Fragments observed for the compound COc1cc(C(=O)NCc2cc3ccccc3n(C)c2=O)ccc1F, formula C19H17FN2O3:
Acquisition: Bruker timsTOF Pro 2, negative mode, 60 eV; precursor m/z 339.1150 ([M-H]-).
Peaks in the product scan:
280.0774	113	C17H11FNO2-
164.0160	94	C8H3FNO2-
146.0623	45
130.0658	105	C9H8N-
117.0218	172	C7H3NO-
110.0172	999	C6H3FO-
90.0110	307	C6H2O-
89.0031	412	C6HO-
CCS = 187.0
